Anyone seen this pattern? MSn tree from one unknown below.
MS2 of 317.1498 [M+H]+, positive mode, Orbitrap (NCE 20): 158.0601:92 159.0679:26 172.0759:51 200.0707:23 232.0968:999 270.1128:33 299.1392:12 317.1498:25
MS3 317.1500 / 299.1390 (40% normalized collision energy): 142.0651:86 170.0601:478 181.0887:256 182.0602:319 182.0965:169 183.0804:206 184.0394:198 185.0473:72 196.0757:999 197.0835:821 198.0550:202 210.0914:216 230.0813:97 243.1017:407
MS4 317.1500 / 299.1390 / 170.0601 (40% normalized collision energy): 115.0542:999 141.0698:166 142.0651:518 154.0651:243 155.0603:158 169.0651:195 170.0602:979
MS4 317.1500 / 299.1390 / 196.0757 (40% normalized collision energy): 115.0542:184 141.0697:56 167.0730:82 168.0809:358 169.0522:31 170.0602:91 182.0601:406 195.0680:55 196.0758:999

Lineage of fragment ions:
C17H21N2O4+, minus H2O gives C17H19N2O3+, minus C6H11NO2 gives C11H8NO+
C17H21N2O4+, minus H2O gives C17H19N2O3+, minus C4H9NO2 gives C13H10NO+
Formula	C17H20N2O4
Smiles	COC(=O)COc1ccc(NC(=O)C(C)CN)c2ccccc12
